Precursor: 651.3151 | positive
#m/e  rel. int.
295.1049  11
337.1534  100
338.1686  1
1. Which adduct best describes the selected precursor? [2M+Na]+
2. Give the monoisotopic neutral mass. 314.1630
3. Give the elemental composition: C18H22N2O3
4. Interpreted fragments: 337.1534 C18H22N2NaO3+; 295.1049 C15H16N2NaO3+
5. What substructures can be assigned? ester; pyridine
6. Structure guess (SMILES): CC(C)OC(=O)c1ccn(Cc2cccc(C(C)C)n2)c(=O)c1
7. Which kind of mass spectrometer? Bruker timsTOF Pro 2
8. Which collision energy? 40 eV
9. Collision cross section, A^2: 260.1
